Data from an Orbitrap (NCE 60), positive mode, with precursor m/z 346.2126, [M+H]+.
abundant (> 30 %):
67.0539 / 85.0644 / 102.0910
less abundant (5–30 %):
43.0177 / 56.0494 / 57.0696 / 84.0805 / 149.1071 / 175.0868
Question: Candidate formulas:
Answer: C10H29FN7O3P (-0.1 ppm), C19H27N3O3 (+0.2 ppm), C17H29F2N3S (+0.9 ppm), C9H25F2N9O3 (+1.4 ppm), C16H28FN3O4 (-3.1 ppm); 15 CHNOPSFCl formulas within 5 ppm
Question: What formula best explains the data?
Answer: C19H27N3O3
Question: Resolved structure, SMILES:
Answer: CC(C)C(=O)N1CCCc2ccc(NC(=O)NCC3CCCO3)cc21
